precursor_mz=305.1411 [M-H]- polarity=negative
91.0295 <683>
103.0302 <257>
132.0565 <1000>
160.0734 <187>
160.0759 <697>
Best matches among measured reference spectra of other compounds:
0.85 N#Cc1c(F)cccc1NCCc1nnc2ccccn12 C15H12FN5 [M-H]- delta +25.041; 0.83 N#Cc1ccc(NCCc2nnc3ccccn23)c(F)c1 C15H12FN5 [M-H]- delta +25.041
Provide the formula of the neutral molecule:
C18H18N4O
What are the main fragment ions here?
160.0759 C10H10NO-; 132.0565 C7H6N3-; 103.0302 C6H3N2-
Count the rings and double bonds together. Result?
12
Give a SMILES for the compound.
O=C(NCCc1nnc2ccccn12)C1CC1c1ccccc1
Which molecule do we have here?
2-phenyl-N-(2-{[1,2,4]triazolo[4,3-a]pyridin-3-yl}ethyl)cyclopropane-1-carboxamide
Instrument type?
Bruker timsTOF Pro 2
CE:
stepped 20/40/60 eV
Collision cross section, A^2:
181.0
